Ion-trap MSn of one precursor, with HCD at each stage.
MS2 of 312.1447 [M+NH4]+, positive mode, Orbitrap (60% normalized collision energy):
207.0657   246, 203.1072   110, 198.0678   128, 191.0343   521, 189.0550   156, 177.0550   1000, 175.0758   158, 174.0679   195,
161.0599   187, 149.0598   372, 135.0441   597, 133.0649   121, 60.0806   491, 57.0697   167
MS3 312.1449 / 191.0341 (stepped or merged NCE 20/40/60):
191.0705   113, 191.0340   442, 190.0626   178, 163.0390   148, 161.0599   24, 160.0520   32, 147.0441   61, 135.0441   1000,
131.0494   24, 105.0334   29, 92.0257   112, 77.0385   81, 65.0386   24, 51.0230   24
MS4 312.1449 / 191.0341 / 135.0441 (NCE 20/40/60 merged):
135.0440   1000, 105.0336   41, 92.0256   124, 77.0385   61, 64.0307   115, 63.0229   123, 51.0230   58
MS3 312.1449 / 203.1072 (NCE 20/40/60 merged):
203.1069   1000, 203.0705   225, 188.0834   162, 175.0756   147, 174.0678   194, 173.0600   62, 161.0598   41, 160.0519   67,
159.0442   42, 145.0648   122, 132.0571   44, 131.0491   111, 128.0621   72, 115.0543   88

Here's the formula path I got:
C15H22NO6+, minus C5H15NO2 gives C10H7O4+, minus C2O2 gives C8H7O2+
C15H22NO6+, minus C2H7NO4 gives C13H15O2+
1. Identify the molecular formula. C15H18O6
2. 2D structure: COc1cc(O)c2c(=O)oc(CC(O)CC(C)O)cc2c1
3. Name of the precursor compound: 3-(2,4-dihydroxypentyl)-8-hydroxy-6-methoxyisochromen-1-one
